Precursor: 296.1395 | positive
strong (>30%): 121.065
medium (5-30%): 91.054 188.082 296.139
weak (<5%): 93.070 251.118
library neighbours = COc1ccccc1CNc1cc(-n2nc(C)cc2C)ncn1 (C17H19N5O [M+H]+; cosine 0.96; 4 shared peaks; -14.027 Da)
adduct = [M+H]+
formula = C17H17N3O2
precursor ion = C17H18N3O2+
fragments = 188.082 C10H10N3O+; 121.065 C8H9O+; 91.054 C7H7+
smiles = COc1ccccc1CNC(=O)Cn1ncc2ccccc21
name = 2-(1H-indazol-1-yl)-N-[(2-methoxyphenyl)methyl]acetamide
instrument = Bruker timsTOF Pro 2
collision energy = 20 eV
ccs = 172.8
